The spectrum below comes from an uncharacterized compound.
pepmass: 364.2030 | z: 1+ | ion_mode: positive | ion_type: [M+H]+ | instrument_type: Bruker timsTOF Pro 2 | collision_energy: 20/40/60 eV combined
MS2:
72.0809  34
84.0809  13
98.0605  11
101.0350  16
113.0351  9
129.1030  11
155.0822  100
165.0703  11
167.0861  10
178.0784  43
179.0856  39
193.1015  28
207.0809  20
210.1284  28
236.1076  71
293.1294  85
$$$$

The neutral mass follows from [M+H]+ as 364.2030 - 1.0073 = 363.1957 Da.
There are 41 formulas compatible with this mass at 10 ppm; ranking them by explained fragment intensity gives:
C22H25N3O2 +2.9 ppm, 100%
C13H27FN7O2P +2.6 ppm, 96%
C12H23F2N9O2 +4.0 ppm, 92%
Looks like C22H25N3O2 is the answer: fragments fit, +2.9 ppm, RDBE 12.
With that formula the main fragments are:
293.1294 C18H17N2O2+, loss of pyrrolidine (C4H9N)
236.1076 C16H14NO+, loss of C6H12N2O
210.1284 C15H16N+, loss of C7H10N2O2
179.0856 C14H11+, loss of C8H15N3O2
178.0784 C14H10+, loss of C8H16N3O2
155.0822 C7H11N2O2+, loss of C15H15N
72.0809 C4H10N+, loss of C18H16N2O2
Candidate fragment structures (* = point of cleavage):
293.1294 *C(=O)CNC(=O)N1CC=C(c2cccc3ccccc23)CC1
236.1076 *C(=O)N1CC=C(c2cccc3ccccc23)CC1
210.1284 *N1CC=C(c2cccc3ccccc23)CC1
155.0822 *C(=O)NCC(=O)N1CCCC1
Our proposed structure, O=C(CNC(=O)N1CC=C(c2cccc3ccccc23)CC1)N1CCCC1, matches the formula C22H25N3O2.
